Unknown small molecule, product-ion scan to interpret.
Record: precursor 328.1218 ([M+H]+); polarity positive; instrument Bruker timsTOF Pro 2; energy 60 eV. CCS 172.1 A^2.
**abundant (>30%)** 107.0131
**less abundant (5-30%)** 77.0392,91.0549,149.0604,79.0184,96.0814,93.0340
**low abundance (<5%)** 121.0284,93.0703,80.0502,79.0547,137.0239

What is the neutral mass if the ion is [M+H]+? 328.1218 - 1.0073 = 327.1145 Da.
48 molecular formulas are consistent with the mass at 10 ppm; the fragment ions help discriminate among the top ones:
C13H15F2N5O3 +0.7 ppm, 100%
C15H21NO5S +1.5 ppm, 100%
C17H18N3O2P +2.6 ppm, 100%
C16H14FN5O2 +4.2 ppm, 100%
C11H15ClFN9 +6.8 ppm, 100%
Coverage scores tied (C15H21NO5S, C13H15F2N5O3); formula set to C15H21NO5S (+1.5 ppm, RDBE 6).
Working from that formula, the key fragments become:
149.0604 C9H9O2+, loss of C6H13NO3S
121.0284 C7H5O2+, loss of C8H17NO3S
107.0131 C6H3O2+, loss of C9H19NO3S
96.0814 C6H10N+, loss of C9H12O5S
93.0703 C7H9+, loss of C8H13NO5S
93.0340 C6H5O+, loss of C9H17NO4S
91.0549 C7H7+, loss of C8H15NO5S
79.0184 C5H3O+, loss of C10H19NO4S
77.0392 C6H5+, loss of C9H17NO5S; phenyl
Likely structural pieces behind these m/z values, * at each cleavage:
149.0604 *c1ccc2c(c1)OCCCO2
96.0814 *CC1CN(*)CC1C
These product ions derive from CC1CN(S(=O)(=O)c2ccc3c(c2)OCCCO3)CC1CO, molecular formula C15H21NO5S.
